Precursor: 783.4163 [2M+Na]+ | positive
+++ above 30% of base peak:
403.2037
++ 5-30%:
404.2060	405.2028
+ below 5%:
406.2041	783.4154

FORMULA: C20H32N2O3S
PRECURSOR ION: C40H64N4NaO6S2+
INSTRUMENT: Bruker timsTOF Pro 2
COLLISION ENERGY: 20/40/60 eV combined
CCS: 289.5
